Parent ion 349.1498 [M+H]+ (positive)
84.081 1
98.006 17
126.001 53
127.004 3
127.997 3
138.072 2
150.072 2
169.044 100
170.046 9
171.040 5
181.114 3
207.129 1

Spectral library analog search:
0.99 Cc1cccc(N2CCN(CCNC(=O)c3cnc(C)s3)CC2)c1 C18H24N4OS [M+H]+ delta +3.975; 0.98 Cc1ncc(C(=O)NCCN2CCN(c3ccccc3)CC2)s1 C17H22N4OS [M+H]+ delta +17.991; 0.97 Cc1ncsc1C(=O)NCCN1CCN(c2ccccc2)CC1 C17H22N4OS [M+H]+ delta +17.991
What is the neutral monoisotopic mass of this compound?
348.1420
Formula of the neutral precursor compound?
C17H21FN4OS
Top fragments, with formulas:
169.044 C7H9N2OS+, 126.001 C5H4NOS+, 98.006 C4H4NS+
Elucidated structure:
Cc1ncc(C(=O)NCCN2CCN(c3ccc(F)cc3)CC2)s1
Instrument:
Bruker timsTOF Pro 2
CE:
40 eV
Collision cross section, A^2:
187.7
